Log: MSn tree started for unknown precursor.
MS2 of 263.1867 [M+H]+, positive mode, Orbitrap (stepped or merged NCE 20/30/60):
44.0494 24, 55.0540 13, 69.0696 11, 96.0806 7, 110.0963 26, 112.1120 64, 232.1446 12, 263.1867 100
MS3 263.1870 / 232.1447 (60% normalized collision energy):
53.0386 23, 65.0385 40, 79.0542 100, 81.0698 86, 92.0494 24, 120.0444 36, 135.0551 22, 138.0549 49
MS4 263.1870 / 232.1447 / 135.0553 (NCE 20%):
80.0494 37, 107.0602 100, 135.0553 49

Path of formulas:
C14H23N4O+, minus CH5N gives C13H18N3O+, minus C6H11N gives C7H7N2O+
What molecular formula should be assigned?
C14H22N4O
Annotated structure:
CC1CC(NC(=O)c2ccnc(CN)c2)CCN1C
